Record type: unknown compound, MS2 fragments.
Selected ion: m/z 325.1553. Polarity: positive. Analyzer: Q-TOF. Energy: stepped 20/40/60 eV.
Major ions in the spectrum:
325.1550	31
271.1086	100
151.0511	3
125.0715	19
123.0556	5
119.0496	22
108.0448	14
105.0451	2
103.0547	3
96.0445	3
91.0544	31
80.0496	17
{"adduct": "[M+H]+", "formula": "C19H20N2O3", "smiles": "O=C(NCc1ccnc(OCC2CC2)c1)C1Cc2ccccc2O1"}
